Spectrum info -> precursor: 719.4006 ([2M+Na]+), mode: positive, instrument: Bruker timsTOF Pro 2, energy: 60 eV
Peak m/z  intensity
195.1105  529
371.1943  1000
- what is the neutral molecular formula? C19H28N2O4
- Resolved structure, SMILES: CC(C)(C)C(=O)NCCC(=O)NC(C)(C)c1ccc2c(c1)OCCO2
- What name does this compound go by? N-(2-{[2-(2,3-dihydro-1,4-benzodioxin-6-yl)propan-2-yl]carbamoyl}ethyl)-2,2-dimethylpropanamide
